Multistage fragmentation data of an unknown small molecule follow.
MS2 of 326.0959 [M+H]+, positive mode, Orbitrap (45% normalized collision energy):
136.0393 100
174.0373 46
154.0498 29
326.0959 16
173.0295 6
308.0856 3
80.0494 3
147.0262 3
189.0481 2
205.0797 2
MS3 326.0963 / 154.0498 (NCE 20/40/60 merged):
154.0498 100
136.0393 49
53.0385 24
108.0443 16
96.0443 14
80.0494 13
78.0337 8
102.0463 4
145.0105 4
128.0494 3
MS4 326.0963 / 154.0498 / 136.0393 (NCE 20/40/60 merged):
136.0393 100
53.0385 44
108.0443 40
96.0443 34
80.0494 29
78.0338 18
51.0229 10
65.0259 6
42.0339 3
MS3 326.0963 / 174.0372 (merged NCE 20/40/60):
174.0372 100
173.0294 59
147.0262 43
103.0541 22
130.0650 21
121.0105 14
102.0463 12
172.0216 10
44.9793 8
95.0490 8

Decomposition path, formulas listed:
C17H16N3O2S+, minus C7H8N2O2 gives C10H8NS+
1. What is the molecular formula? C17H15N3O2S
2. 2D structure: COc1ncccc1C(=O)NCc1cncc(-c2ccsc2)c1
